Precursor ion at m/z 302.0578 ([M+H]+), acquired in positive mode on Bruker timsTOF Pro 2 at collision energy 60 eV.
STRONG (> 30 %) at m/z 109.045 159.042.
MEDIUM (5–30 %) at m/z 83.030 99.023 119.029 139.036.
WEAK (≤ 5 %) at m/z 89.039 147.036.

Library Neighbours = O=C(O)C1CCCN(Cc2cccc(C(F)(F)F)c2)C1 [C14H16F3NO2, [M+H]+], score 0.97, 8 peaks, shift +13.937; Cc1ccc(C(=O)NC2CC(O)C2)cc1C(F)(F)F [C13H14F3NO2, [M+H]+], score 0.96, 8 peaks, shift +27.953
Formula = C12H10F3N3OS
Name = N-methyl-N-{[3-(trifluoromethyl)phenyl]methyl}-1,2,5-thiadiazole-3-carboxamide
Smiles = CN(Cc1cccc(C(F)(F)F)c1)C(=O)c1cnsn1
